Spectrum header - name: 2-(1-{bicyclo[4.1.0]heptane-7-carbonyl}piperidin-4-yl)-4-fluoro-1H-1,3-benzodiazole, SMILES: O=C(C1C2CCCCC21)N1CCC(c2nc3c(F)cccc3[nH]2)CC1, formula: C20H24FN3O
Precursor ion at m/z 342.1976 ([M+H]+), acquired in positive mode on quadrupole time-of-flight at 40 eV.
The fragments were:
<mz>79.0551 81.0343 81.0706 93.0710 95.0865 123.0812 137.0515 203.0989 218.1098 220.1255</mz>
<int>0.11 0.05 0.03 0.04 0.35 0.34 0.02 0.13 0.09 1.00</int>
<ann>"" "C5H5O+" "C6H9+" "" "C7H11+" "C8H11O+" "C7H6FN2+" "C12H12FN2+" "C12H13FN3+" "C12H15FN3+"</ann>
CCS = 181.8
